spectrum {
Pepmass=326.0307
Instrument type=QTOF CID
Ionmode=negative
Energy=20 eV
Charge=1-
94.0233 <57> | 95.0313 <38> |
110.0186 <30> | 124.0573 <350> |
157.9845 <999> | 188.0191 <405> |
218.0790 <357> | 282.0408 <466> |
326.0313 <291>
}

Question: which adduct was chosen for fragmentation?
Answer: [M-H]-
Question: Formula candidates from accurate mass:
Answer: C11H6N9O2P (-0.7 ppm), C14H11F2NO4S (+0.9 ppm), C14H8F3NO5 (+7.7 ppm); 83 CHNOPSFCl formulas within 10 ppm
Question: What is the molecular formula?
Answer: C14H11F2NO4S
Question: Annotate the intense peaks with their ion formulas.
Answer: 282.0408 C13H10F2NO2S-, 188.0191 C7H7FNO2S-, 157.9845 C6H3FO2S-, 124.0573 C7H7FN-
Question: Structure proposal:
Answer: CN(c1ccccc1F)S(=O)(=O)c1cc(C(=O)O)ccc1F
